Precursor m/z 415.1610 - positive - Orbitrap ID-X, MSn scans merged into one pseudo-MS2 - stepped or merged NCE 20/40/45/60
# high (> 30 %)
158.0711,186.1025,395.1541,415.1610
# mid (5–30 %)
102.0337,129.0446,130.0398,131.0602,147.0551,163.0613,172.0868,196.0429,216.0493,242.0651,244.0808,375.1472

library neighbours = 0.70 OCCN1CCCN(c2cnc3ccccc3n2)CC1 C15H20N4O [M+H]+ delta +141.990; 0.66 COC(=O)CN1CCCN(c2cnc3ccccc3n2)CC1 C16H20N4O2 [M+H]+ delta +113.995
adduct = [M+H]+
formula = C19H17F3N8
smiles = c1cccc2nc(N3CCCN(c4ccc5nnc(C(F)(F)F)n5n4)CC3)cnc12
